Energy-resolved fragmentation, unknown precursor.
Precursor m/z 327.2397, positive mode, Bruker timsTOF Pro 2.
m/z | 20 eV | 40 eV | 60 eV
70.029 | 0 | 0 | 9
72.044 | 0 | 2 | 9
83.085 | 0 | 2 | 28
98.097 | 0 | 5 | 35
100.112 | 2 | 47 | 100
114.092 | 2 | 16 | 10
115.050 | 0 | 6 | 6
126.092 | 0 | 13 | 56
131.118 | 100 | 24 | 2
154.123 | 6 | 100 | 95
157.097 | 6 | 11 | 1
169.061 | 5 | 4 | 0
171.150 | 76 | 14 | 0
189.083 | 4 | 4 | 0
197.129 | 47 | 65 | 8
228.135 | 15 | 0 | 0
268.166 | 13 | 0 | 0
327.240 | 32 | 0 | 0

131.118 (C6H15N2O+) dominates at low energy and 100.112 (C6H14N+) at high energy.
Ion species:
[M+H]+
Annotated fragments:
268.166 C13H22N3O3+; 228.135 C10H18N3O3+; 197.129 C10H17N2O2+; 171.150 C9H19N2O+; 157.097 C7H13N2O2+; 154.123 C9H16NO+; 131.118 C6H15N2O+; 126.092 C7H12NO+
Assigned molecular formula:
C16H30N4O3
Resolved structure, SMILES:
CC(C)NC(=O)CCNC(=O)NCCC(=O)N1CCCCCC1
